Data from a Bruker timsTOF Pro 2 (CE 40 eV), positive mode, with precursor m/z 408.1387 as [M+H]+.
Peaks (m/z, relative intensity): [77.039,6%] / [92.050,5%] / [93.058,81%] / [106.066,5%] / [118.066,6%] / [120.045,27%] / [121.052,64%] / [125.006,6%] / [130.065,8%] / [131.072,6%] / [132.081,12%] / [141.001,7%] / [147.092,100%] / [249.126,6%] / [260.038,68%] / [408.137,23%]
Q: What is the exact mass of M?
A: 407.1304
Q: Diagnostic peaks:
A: 77.039 = phenyl
Q: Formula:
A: C22H21N3O3S
Q: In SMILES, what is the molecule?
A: O=C(c1cccc(NS(=O)(=O)c2ccccc2)c1)N1CCCC1c1cccnc1
Q: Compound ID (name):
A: N-{3-[2-(pyridin-3-yl)pyrrolidine-1-carbonyl]phenyl}benzenesulfonamide
